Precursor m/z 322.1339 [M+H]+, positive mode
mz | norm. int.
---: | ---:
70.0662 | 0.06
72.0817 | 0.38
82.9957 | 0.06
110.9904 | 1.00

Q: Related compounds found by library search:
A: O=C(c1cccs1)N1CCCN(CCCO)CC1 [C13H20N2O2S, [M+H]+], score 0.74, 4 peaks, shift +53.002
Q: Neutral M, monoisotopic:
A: 321.1259
Q: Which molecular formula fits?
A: C14H19N5O2S
Q: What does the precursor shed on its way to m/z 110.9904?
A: C9H17N5O
Q: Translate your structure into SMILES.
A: CN(C)CCn1ccc(NC(=O)CNC(=O)c2cccs2)n1
Q: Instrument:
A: Bruker timsTOF Pro 2
Q: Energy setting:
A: 60 eV
Q: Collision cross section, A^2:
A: 177.5
